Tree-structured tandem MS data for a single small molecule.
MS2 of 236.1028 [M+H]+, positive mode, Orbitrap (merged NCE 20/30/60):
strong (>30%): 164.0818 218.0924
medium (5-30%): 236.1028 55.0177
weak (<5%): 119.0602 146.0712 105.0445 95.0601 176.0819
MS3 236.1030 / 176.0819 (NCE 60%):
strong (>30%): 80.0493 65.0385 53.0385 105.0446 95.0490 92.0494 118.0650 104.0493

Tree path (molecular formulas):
C11H14N3O3+, minus C2H4O2 gives C9H10N3O+
FORMULA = C11H13N3O3
SMILES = Cc1cc(=O)n(CCC(=O)O)c2nn(C)cc12
